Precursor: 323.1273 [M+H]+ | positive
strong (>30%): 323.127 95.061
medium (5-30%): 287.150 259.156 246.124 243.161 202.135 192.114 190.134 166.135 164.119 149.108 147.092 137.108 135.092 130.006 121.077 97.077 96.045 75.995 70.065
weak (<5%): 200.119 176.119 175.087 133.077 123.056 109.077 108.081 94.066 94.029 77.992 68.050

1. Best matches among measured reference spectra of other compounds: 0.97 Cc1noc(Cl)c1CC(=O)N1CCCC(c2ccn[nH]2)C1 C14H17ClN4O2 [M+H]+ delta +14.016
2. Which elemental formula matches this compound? C15H19ClN4O2
3. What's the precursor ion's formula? C15H20ClN4O2+
4. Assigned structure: c1(CC(=O)N2CCCC(c3cc(C)n[nH]3)C2)c(C)noc1Cl
5. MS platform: Bruker timsTOF Pro 2
6. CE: 20/40/60 eV combined
7. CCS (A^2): 166.6
